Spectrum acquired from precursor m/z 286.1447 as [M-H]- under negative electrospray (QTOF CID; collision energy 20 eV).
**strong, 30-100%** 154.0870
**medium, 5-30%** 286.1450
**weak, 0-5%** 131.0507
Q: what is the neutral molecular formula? C17H21NO3. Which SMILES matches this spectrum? Cc1ccccc1CC(=O)N1CCC2(CC1)CC2C(=O)O.
